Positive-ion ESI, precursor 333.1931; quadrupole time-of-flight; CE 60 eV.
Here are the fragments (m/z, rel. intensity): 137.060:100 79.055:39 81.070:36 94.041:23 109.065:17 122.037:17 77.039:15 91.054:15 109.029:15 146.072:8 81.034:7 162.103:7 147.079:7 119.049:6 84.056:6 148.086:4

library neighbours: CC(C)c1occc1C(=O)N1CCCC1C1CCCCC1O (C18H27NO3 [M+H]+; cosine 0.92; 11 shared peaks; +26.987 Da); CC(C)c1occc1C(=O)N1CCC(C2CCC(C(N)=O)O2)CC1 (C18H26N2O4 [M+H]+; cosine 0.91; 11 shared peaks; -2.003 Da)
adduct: [M+H]+
candidate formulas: C15H29N2O4P (-2.0 ppm), C16H29ClN2O3 (-2.5 ppm), C17H24N4O3 (+3.0 ppm); 24 CHNOPSFCl formulas within 10 ppm
formula: C17H24N4O3
fragments: 137.060 C8H9O2+; 122.037 C5H4N3O+; 109.065 C7H9O+; 94.041 C4H4N3+; 91.054 C7H7+; 81.070 C6H9+; 79.055 C6H7+; 77.039 C6H5+
smiles: CC(C)c1occc1C(=O)NCC1CC(c2nncn2C)CC1O
